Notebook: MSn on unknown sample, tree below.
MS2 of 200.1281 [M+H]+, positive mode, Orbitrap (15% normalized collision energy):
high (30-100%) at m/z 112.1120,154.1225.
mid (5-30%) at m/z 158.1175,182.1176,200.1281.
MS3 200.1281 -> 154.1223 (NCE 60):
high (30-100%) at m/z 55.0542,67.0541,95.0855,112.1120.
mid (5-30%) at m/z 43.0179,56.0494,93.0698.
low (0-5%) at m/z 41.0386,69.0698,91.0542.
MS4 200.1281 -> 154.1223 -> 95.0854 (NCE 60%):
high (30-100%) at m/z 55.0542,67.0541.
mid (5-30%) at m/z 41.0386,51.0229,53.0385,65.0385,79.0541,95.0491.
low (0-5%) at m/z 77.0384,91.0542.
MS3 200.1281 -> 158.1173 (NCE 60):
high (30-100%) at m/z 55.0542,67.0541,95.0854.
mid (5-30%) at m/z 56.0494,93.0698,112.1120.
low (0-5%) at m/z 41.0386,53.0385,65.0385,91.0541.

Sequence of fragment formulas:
C10H18NO3+ -(CH2O2)-> C9H16NO+ -(C2H5NO)-> C7H11+
C10H18NO3+ -(C2H2O)-> C8H16NO2+
{"formula": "C10H17NO3", "smiles": "CC(=O)NC1(C(=O)O)CCC(C)CC1", "name": "1-acetamido-4-methylcyclohexane-1-carboxylic acid"}
